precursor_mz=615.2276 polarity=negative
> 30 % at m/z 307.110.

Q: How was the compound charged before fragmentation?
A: [2M-H]-
Q: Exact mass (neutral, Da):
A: 308.1172
Q: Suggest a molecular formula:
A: C15H17FN2O4
Q: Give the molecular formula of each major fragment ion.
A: 307.110 C15H16FN2O4-
Q: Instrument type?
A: Bruker timsTOF Pro 2
Q: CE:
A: 20 eV
Q: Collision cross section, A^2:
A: 229.1
